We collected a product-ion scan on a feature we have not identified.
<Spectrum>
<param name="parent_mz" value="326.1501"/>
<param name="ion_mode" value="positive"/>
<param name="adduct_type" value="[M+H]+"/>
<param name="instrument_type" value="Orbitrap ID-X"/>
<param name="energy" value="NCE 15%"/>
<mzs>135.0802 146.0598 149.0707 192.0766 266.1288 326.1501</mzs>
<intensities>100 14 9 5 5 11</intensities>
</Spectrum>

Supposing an [M+H]+ ion, M works out to 326.1501 - 1.0073 = 325.1428 Da.
Considering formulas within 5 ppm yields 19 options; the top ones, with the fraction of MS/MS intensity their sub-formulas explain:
C18H19N3O3 +0.6 ppm, 100%
C15H20FN3O4 -3.0 ppm, 100%
C13H20ClN7O +3.2 ppm, 100%
Rather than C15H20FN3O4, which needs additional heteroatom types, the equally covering C18H19N3O3 is selected (+0.6 ppm, RDBE 11).
Reading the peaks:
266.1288 C16H16N3O+, loss of C2H4O2
192.0766 C9H10N3O2+, loss of C9H10O
135.0802 C9H11O+, loss of C9H9N3O2
Portions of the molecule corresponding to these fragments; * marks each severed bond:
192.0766 *c1nc(-c2ccc(C)n(C)c2=O)no1
135.0802 *C(C)(OC)c1ccccc1
Verdict: COC(C)(c1ccccc1)c1nc(-c2ccc(C)n(C)c2=O)no1 (formula C18H19N3O3).
